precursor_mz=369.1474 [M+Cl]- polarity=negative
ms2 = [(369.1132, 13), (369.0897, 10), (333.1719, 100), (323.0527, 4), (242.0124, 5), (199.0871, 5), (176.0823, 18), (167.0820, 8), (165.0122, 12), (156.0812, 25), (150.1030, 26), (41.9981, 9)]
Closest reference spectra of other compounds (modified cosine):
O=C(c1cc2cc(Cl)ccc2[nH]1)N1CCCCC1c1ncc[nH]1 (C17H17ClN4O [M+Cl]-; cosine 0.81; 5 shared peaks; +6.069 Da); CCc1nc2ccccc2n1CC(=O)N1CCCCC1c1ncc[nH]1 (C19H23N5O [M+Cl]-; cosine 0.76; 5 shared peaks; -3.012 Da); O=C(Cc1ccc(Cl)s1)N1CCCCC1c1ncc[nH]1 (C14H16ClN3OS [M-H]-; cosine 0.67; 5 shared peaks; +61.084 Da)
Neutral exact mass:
334.1794
Candidate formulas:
C12H26N6O3S (-2.1 ppm), C13H27N4O4P (+3.0 ppm), C20H22N4O (-4.1 ppm); 17 CHNOPSFCl formulas within 5 ppm
From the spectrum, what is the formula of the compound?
C20H22N4O
Proposed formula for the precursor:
C20H22ClN4O-
Main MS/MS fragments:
333.1719 C20H21N4O-, 176.0823 C9H10N3O-, 156.0812 C11H10N-, 150.1030 C8H12N3-, 41.9981 CNO-
Diagnostic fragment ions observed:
41.9981 = cyanate
Connectivity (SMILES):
c1ccccc1Cc1ccc(C(=O)N2CCCCC2c2ncc[nH]2)[nH]1
Instrument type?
Orbitrap ID-X
Energy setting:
merged NCE 20/30/60
